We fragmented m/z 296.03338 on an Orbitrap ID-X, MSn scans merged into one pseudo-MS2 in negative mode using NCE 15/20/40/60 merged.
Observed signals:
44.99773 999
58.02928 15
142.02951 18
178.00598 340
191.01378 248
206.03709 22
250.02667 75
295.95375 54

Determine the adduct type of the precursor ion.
[M+HCOO]-
So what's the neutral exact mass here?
251.0349
Q: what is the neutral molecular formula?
C12H10ClNO3
Which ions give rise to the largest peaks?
250.02667 C12H9ClNO3-, 178.00598 C9H5ClNO-, 44.99773 CHO2-
NEUTRAL_LOSSES:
CH2O2 (formic acid from the adduct) to 250.02667
Functional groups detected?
carboxylic acid, benzene ring, pyridine, aryl chloride
Write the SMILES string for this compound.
CCn1cc(C(=O)O)c(=O)c2cc(Cl)ccc21
